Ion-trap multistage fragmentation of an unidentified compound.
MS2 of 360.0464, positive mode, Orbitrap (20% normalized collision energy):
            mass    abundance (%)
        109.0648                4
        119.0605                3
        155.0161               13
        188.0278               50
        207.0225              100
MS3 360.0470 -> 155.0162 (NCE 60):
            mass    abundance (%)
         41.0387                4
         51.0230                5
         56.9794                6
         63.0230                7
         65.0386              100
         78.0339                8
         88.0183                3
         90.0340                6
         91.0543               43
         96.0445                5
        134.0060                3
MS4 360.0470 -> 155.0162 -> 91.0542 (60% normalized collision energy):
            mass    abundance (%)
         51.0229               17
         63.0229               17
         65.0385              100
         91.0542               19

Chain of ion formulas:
C16H14N3O3S2+ -(C9H7N3OS)-> C7H7O2S+ -(O2S)-> C7H7+
1. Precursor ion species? [M+H]+
2. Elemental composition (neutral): C16H13N3O3S2
3. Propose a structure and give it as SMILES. Cc1ccc(S(=O)(=O)NC(=O)c2csc(-c3ccccn3)n2)cc1
